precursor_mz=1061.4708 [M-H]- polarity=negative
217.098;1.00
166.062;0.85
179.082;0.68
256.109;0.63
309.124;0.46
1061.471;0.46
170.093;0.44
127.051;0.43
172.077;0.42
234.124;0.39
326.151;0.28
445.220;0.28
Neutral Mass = 1062.4811
Formula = C54H66N10O13
Fragments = 326.151 C18H20N3O3-, 217.098 C12H13N2O2-, 179.082 C9H11N2O2-
Smiles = CC(NC(=O)C(Cc1ccccc1)NC(=O)C(CCC(N)=O)NC(=O)CNC(=O)C1CCCN1C(=O)C(Cc1ccccc1)NC(=O)C(N)Cc1ccc(O)cc1)C(=O)NC(Cc1ccccc1)C(=O)NC(CO)C(=O)O
Name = chemerin C-terminal peptide
Instrument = Orbitrap ID-X
Collision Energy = merged NCE 20/45/60
